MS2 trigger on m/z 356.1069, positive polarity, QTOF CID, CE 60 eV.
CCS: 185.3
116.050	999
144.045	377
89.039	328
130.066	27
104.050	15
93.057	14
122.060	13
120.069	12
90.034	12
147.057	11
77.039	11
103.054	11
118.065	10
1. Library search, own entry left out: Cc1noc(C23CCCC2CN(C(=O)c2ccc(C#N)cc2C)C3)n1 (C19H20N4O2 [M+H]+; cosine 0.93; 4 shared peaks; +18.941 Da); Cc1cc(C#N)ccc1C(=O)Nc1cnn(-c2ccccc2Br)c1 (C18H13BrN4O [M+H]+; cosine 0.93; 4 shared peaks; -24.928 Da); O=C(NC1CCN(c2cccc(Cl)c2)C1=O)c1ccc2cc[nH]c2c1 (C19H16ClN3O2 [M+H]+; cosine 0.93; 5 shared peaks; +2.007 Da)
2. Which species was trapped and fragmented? [M+H]+
3. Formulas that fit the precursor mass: C18H17N3O3S (+1.6 ppm), C13H12F3N7O2 (-2.3 ppm), C10H21N5O5S2 (+3.4 ppm), C16H16F3N3OS (+8.5 ppm); 93 CHNOPSFCl formulas within 10 ppm
4. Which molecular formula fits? C18H17N3O3S
5. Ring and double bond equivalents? 12
6. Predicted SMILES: Cc1cc(C#N)ccc1C(=O)Nc1cccc(N2CCCS2(=O)=O)c1
7. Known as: 4-cyano-N-[3-(1,1-dioxo-1lambda6,2-thiazolidin-2-yl)phenyl]-2-methylbenzamide
